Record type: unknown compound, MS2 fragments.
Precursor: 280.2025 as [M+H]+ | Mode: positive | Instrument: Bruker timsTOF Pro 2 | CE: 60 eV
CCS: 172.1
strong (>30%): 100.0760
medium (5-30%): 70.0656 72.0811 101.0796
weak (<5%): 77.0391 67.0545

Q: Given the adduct [M+H]+, what is the neutral mass? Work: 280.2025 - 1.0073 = 279.1952 Da.
Taking C15H25N3O2 from the 7 candidates at 10 ppm (+2.0 ppm error, RDBE 5).
Interpretation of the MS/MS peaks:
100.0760 C5H10NO+, loss of C10H16N2O; methylene-morpholinium
72.0811 C4H10N+, loss of C11H16N2O2
70.0656 C4H8N+, loss of C11H18N2O2
What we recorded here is 3-(cyclobutylmethyl)-4-{[5-(propan-2-yl)-1,3,4-oxadiazol-2-yl]methyl}morpholine, with formula C15H25N3O2 and SMILES CC(C)c1nnc(CN2CCOCC2CC2CCC2)o1.
